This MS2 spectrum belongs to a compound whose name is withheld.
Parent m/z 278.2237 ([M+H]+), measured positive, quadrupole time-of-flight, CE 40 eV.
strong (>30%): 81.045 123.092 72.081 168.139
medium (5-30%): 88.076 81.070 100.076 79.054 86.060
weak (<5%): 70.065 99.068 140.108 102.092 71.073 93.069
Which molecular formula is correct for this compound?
C16H27N3O
Molecular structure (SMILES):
CC(C)n1ccnc1CN1CCOCC(C2CCC2)C1
